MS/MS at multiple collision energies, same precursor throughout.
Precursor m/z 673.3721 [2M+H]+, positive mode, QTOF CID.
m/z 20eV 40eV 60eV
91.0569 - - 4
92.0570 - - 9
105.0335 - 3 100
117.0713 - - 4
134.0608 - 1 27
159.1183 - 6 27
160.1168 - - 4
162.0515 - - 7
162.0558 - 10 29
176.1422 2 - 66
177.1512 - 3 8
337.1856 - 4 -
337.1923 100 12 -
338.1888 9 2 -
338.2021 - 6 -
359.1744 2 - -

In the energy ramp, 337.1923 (C21H25N2O2+) starts as the base peak and 105.0335 (C7H5O+) ends as it.
Question: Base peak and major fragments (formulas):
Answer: 337.1923 C21H25N2O2+; 162.0558 C9H8NO2+; 159.1183 C12H15+; 134.0608 C8H8NO+; 105.0335 C7H5O+
Question: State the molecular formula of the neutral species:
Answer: C21H24N2O2
Question: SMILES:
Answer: O=C(CNC(=O)c1ccccc1)NC1CCC(c2ccccc2)CC1
Question: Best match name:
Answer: N-(4-phenylcyclohexyl)-2-(phenylformamido)acetamide
